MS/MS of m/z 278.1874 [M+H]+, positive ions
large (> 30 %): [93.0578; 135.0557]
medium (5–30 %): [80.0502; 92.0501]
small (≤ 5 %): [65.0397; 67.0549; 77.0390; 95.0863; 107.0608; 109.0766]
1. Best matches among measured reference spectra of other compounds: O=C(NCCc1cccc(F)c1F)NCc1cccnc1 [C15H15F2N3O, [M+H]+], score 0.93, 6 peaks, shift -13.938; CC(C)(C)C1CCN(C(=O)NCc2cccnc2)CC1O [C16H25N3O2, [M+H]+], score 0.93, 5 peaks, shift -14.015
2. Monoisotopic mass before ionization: 277.1790
3. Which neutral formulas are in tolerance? C8H23N9S (+1.5 ppm), C15H23N3O2 (+4.0 ppm), C12H27N3O2S (-8.2 ppm), C10H21F2N7 (-9.1 ppm); 9 CHNOPSFCl formulas within 10 ppm
4. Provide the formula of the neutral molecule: C15H23N3O2
5. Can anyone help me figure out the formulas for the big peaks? 135.0557 C7H7N2O+; 109.0766 C6H9N2+; 107.0608 C6H7N2+; 93.0578 C6H7N+; 92.0501 C6H6N+; 80.0502 C5H6N+; 77.0390 C6H5+
6. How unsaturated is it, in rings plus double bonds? 6
7. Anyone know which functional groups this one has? methoxy, urea, pyridine
8. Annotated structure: COCCC1(CNC(=O)NCc2cccnc2)CCC1
9. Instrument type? Bruker timsTOF Pro 2
10. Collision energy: 60 eV
11. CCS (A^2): 164.9
